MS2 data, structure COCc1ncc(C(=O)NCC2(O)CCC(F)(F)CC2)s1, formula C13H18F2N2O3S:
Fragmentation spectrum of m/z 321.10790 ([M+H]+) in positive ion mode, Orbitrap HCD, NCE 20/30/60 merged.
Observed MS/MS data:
- high (> 30 %): 83.06015; 98.00574; 111.06037; 155.02731; 156.01134; 289.08217
- mid (5–30 %): 68.04926; 86.00568; 112.02145; 126.00075; 128.01639; 321.10856
